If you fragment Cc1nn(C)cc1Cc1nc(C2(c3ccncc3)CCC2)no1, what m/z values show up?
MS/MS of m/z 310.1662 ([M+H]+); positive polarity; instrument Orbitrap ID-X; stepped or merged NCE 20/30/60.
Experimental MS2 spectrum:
68.0491 (30), 104.0491 (77), 105.0444 (196), 105.0570 (61), 109.0757 (320), 131.0600 (398), 146.0709 (723), 147.0550 (64), 282.1350 (999), 310.1660 (849)
